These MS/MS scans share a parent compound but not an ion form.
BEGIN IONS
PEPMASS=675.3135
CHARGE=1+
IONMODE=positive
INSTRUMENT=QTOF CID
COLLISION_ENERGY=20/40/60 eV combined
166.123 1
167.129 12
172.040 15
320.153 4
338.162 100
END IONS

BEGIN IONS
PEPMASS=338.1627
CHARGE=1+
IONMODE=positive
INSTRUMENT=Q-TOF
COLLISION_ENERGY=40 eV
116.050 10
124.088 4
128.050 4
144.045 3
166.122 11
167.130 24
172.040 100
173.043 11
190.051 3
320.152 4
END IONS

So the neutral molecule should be 337.1531 from 675.3135 as [2M+H]+; 337.1554 from 338.1627 as [M+H]+.
Proposed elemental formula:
C18H19N5O2
MS2 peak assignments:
from the [M+H]+ precursor, 172.040 C10H6NO2+; 167.130 C8H15N4+; 128.050 C9H6N+; 124.088 C6H10N3+; 116.050 C8H6N+
Proposed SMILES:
CC(C)c1nnc2n1CCN(C(=O)c1cc3ccccc3[nH]c1=O)C2
